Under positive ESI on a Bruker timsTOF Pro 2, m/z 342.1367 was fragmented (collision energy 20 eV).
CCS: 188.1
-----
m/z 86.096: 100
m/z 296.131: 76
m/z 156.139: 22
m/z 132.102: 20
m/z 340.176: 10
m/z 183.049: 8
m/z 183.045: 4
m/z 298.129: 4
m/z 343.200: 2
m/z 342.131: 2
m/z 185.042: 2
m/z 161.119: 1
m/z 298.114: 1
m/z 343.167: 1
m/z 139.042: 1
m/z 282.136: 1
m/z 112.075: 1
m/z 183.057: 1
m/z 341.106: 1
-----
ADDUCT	[M+H]+
FORMULA	C16H23NO5S
PRECURSOR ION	C16H24NO5S+
SMILES	CCS(=O)(=O)c1cccc(CC(=O)NC(CC(C)C)C(=O)O)c1
